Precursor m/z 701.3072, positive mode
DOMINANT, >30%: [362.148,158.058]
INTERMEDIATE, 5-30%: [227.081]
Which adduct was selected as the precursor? [2M+Na]+. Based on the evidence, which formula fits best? C19H21N3O3. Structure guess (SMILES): Cc1cc(C)c(CNC(=O)C2CC(=O)N(c3ccccc3)C2)c(=O)[nH]1. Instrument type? Bruker timsTOF Pro 2. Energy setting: 60 eV. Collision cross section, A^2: 251.8.
